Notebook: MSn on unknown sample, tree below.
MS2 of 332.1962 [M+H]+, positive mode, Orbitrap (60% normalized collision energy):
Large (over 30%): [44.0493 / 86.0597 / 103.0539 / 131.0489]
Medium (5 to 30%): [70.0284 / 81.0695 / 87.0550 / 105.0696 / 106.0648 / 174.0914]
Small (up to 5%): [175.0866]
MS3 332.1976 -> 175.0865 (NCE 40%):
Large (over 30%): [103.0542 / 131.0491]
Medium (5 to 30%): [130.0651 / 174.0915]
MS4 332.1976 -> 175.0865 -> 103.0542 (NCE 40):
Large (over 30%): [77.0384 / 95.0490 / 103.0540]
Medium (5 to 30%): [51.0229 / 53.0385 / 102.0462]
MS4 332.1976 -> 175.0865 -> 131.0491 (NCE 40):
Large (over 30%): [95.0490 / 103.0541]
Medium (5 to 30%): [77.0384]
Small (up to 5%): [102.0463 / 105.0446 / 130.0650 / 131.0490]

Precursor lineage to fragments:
C18H26N3O3+ -(C8H15NO2)-> C10H11N2O+ -(C2H4N2O)-> C8H7+
C18H26N3O3+ -(C8H15NO2)-> C10H11N2O+ -(CH4N2)-> C9H7O+
Which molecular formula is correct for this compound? C18H25N3O3
Elucidated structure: O=C1CC(c2ccccc2)N(C(=O)NC2CCC(O)CC2)CCN1
